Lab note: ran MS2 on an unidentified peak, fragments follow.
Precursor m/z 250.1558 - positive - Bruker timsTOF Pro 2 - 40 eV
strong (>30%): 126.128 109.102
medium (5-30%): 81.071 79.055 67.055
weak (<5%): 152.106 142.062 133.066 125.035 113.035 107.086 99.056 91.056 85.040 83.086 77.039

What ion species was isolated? [M+H]+. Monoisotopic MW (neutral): 249.1477. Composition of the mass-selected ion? C13H20N3O2+. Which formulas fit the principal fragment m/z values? 126.128 C8H16N+, 109.102 C8H13+, 81.071 C6H9+, 79.055 C6H7+, 67.055 C5H7+. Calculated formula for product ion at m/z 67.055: C5H7+. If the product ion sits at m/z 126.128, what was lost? C5H4N2O2. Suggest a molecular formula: C13H19N3O2. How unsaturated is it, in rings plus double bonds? 6. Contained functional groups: urea. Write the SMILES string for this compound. Cc1nocc1NC(=O)NC1CC12CCCCC2.
